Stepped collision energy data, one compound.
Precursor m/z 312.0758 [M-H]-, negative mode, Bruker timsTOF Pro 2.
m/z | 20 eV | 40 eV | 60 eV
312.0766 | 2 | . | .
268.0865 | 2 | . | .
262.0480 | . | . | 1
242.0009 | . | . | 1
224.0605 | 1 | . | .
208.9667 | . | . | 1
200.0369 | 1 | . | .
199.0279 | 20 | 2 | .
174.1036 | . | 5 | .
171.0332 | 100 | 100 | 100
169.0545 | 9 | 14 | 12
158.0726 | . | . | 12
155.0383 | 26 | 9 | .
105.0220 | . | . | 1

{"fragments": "171.0332 C7H8ClN2O-, 158.0726 C9H8N3-, 155.0383 C7H8ClN2-", "formula": "C13H16ClN3O4", "smiles": "CC(C)c1ncc(Cl)c(C(=O)N2CCOCC2C(=O)O)n1"}
